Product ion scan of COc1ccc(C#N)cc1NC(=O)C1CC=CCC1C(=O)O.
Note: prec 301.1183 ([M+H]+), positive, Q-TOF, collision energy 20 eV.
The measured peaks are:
73.066 2 C4H9O+
79.054 4 C6H7+
81.070 10 C6H9+
107.047 3
129.047 4 C8H5N2+
139.088 3
149.072 100 C8H9N2O+
153.055 8 C8H9O3+
175.043 2
175.054 11
255.108 5
283.108 74 C16H15N2O3+
